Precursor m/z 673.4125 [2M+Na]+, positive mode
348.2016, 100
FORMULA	C15H27N5O3
FRAGMENTS	348.2016 C15H27N5NaO3+
INSTRUMENT	Bruker timsTOF Pro 2
COLLISION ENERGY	60 eV
CCS	263.7
